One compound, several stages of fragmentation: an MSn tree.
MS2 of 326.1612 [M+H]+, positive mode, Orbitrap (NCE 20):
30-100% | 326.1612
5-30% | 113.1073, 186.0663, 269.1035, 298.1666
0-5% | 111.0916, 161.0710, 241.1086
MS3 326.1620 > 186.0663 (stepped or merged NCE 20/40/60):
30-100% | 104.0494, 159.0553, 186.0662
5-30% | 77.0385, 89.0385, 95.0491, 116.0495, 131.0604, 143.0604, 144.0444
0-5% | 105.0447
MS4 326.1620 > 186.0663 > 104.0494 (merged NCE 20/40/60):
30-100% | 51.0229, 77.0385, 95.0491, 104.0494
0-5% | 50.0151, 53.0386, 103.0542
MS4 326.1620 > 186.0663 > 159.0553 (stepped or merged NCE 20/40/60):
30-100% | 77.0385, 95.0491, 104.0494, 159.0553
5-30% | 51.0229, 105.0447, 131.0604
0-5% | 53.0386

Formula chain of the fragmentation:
C17H20N5O2+ -(C7H12N2O)-> C10H8N3O+ -(C3H2N2O)-> C7H6N+
C17H20N5O2+ -(C7H12N2O)-> C10H8N3O+ -(CHN)-> C9H7N2O+
Provide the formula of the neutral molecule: C17H19N5O2
Can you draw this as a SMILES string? Cc1ccc(-n2cnnc2)c(C(=O)N2CCN(C3CC3)C(=O)C2)c1
